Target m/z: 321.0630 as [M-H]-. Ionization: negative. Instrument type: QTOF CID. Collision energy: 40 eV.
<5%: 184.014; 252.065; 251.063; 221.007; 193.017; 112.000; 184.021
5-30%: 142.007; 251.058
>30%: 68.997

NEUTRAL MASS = 322.0696
PRECURSOR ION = C13H13ClF3N2O2-
FRAGMENTS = 251.058 C10H11ClF3N2-; 68.997 CF3-
FORMULA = C13H14ClF3N2O2
RDBE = 6
GROUPS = amide, methoxy, pyridine, trifluoromethyl, aryl chloride
SMILES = COc1ncc(C(=O)NC(C)(C2CC2)C(F)(F)F)cc1Cl
